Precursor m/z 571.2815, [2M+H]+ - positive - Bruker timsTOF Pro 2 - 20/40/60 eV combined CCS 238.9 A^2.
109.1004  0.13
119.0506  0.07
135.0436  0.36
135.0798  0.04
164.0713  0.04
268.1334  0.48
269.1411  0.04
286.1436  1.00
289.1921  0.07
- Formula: C17H19NO3
- Any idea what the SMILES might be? OC(=O)c1cccc(CNC(=O)C2C3C4CCC(C4)C23)c1
